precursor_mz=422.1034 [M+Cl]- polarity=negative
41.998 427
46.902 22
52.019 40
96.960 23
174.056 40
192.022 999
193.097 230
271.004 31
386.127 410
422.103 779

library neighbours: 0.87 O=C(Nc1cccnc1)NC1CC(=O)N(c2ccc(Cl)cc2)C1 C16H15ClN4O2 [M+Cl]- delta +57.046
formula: C20H22ClN3O3
fragments: 386.127 C20H21ClN3O3-; 192.022 C10H7ClNO-; 174.056 C10H8NO2-; 52.019 C3H2N-; 41.998 CNO-
rdbe: 11
groups: lactam, alcohol, urea, benzene ring, aryl chloride
smiles: C(c1ccccc1)N(CCO)C(=O)NC1CC(=O)N(c2ccc(Cl)cc2)C1
instrument: Orbitrap ID-X, MSn scans merged into one pseudo-MS2
collision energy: stepped or merged NCE 15/20/40/60
